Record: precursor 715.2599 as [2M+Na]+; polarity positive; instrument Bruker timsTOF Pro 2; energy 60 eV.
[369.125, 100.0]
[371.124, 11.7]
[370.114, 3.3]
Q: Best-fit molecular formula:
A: C18H22N2O3S
Q: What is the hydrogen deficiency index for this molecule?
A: 9
